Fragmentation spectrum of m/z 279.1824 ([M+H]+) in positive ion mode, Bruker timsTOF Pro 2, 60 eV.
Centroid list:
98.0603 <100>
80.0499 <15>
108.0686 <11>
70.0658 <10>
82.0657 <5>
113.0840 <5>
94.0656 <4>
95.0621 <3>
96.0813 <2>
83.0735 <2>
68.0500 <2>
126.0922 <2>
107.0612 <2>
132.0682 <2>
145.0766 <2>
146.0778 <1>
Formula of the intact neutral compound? C14H22N4O2. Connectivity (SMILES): CNC(=O)C1(COC)CCCN1Cc1cc(C)ncn1.
